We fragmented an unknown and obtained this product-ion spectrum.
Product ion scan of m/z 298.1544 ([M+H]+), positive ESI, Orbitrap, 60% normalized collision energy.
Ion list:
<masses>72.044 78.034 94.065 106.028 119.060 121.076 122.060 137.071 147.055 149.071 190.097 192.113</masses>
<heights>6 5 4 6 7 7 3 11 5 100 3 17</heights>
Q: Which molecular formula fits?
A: C17H19N3O2
Q: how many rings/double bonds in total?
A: 10
Q: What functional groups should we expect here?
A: amide, aniline nitrogen, benzene ring, pyridine
Q: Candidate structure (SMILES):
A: CN(C)C(=O)c1ccc(N2CCOc3ccccc3C2)nc1
